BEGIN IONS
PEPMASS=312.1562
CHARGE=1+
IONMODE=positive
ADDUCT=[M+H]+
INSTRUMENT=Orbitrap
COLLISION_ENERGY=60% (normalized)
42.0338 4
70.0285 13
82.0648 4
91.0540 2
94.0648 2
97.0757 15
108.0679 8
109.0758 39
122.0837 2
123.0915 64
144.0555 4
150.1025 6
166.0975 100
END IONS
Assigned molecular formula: C15H17N7O
Compound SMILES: Cc1cc(C)n(CCNC(=O)c2nnn(-c3ccccc3)n2)n1
